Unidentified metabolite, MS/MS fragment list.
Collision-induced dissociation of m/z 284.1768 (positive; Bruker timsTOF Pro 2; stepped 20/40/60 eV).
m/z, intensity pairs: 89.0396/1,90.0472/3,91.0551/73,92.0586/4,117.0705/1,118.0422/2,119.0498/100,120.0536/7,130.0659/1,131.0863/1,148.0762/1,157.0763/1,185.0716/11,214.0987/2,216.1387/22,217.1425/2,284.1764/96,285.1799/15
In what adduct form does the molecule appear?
[M+H]+
Based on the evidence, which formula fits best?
C17H21N3O
Name:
1-({3-[2-(propan-2-yl)azetidine-1-carbonyl]phenyl}methyl)-1H-imidazole
Connectivity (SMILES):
c1cncn1Cc1cccc(C(=O)N2CCC2C(C)C)c1
